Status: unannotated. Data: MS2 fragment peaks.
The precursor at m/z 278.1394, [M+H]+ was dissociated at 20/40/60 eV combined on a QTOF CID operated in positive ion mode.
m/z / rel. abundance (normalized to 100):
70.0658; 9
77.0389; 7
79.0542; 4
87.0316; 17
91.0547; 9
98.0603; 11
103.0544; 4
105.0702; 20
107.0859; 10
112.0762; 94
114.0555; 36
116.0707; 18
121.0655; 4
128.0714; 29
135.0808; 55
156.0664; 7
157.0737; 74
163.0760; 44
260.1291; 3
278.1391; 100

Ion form [M+H]+; neutral M computed as 278.1394 - 1.0073 = 277.1321.
At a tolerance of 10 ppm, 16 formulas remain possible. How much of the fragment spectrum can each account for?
C8H19N7O2S +0.1 ppm, 87%
C15H19NO4 +2.6 ppm, 100%
C9H20N5O3P +6.3 ppm, 99%
C8H16FN7O3 +8.1 ppm, 99%
Top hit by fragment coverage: C15H19NO4 [+2.6 ppm, RDBE 7]
Product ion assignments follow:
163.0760 C10H11O2+, loss of C5H9NO2
157.0737 C7H11NO3+, loss of C8H9O
135.0808 C9H11O+, loss of C6H9NO3
128.0714 C6H10NO2+, loss of C9H10O2
114.0555 C5H8NO2+, loss of C10H12O2
112.0762 C6H10NO+, loss of C9H10O3
105.0702 C8H9+, loss of C7H11NO4
Candidate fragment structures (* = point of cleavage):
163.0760 *C(=O)COc1c(C)cccc1C
157.0737 *CC(=O)N1CCC(C(=O)O)C1
135.0808 *COc1c(C)cccc1C
128.0714 *OCC(=O)N1CCC(*)C1
Candidate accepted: Cc1cccc(C)c1OCC(=O)N1CCC(C(=O)O)C1, C15H19NO4.
